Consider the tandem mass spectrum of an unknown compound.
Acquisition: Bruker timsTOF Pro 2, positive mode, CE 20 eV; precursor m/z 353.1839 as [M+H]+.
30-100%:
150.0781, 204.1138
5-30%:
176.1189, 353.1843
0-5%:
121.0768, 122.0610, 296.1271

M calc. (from [M+H]+): 353.1839 - 1.0073 = 352.1766 Da
formula_candidates=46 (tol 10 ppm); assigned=C17H20N8O; error=+1.7 ppm; rdbe=12
Working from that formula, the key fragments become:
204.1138 C11H14N3O+, loss of C6H7N5
176.1189 C10H14N3+, loss of C7H7N5O
150.0781 C6H8N5+, loss of C11H13N3O
All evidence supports C17H20N8O with the connectivity Cn1nccc1C1C(Nc2ncnc3c2cnn3C)CC(=O)N1C1CC1.
